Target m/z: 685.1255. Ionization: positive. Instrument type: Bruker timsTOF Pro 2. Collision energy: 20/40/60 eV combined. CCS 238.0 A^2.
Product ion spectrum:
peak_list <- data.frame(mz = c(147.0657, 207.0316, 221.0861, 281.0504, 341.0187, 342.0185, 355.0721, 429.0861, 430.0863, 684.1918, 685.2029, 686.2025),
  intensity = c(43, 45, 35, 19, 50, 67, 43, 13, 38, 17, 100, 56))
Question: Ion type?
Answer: [2M+Na]+
Question: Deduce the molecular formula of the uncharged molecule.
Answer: C17H14FNO3S
Question: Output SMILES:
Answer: O=S(=O)(Cc1cccc(F)c1)Cc1cc(-c2ccccc2)on1
